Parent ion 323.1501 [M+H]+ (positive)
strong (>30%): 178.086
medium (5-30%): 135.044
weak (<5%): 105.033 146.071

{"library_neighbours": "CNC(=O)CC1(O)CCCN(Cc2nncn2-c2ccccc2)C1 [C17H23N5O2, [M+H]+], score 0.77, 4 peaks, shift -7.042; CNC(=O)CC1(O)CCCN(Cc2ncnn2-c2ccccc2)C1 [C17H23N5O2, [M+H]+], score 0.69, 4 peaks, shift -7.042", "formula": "C18H18N4O2", "precursor_ion": "C18H19N4O2+", "groups": "amide; methoxy; benzene ring; pyridine; imidazole", "smiles": "c1cc(OC)ccc1C(=O)NCCn1ccnc1-c1cccnc1", "instrument": "Orbitrap ID-X", "collision_energy": "NCE 30%"}
